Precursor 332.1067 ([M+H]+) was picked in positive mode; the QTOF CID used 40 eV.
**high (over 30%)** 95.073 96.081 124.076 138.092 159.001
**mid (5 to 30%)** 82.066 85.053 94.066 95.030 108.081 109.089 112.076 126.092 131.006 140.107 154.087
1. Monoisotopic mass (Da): 331.0987
2. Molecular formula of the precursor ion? C15H20ClFNO4+
3. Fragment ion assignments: 159.001 C7H5ClFO+; 138.092 C8H12NO+; 96.081 C6H10N+
4. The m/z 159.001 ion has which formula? C7H5ClFO+
5. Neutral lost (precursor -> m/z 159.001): C8H15NO3
6. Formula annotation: C15H19ClFNO4
7. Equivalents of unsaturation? 6
8. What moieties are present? amide, alcohol, methoxy, benzene ring, piperidine, aryl fluoride, aryl chloride
9. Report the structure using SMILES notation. COCC1(O)CCN(C(=O)COc2ccc(F)cc2Cl)CC1
